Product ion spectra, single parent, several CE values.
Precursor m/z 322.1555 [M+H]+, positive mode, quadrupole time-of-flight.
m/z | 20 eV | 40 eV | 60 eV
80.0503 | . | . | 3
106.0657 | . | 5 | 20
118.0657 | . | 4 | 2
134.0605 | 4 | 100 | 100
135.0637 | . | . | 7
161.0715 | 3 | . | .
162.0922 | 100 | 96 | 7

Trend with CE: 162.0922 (C10H12NO+) dominant early, 134.0605 (C8H8NO+) dominant late.
Top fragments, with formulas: 162.0922 C10H12NO+; 134.0605 C8H8NO+; 106.0657 C7H8N+
Identify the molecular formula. C19H19N3O2
Connectivity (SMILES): O=C(NC1CCCOC1c1ccncc1)c1ccc2[nH]ccc2c1
